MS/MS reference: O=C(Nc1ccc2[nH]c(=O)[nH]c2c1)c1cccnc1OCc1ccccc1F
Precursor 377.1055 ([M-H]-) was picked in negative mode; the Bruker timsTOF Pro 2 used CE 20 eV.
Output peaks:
dominant:
148.0516, 228.0468, 268.0608, 377.1064
intermediate:
174.0309
minor:
147.0439, 251.0569
